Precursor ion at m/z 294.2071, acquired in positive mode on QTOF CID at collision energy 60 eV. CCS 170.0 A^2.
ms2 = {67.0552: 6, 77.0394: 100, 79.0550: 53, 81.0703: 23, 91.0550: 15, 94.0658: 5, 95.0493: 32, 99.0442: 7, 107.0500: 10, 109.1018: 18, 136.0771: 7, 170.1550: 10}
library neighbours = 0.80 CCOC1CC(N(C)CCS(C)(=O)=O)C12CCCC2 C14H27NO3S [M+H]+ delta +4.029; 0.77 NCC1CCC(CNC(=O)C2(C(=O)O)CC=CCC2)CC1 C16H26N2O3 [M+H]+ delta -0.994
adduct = [M+H]+
neutral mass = 293.1991
formula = C17H27NO3
fragments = 95.0493 C6H7O+; 79.0550 C6H7+; 77.0394 C6H5+
smiles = O=C(C1CC12CCOC2)N1CCOC2(CCCCCC2)C1
